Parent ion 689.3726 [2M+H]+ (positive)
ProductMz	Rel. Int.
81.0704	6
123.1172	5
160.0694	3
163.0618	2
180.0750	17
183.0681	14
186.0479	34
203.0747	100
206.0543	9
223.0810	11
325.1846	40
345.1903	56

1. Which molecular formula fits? C16H23F3N4O
2. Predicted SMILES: CCn1ncc(NC(=O)NC2CCC3CCCC3C2)c1C(F)(F)F
3. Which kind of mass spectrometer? Bruker timsTOF Pro 2
4. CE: 60 eV
5. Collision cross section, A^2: 262.6
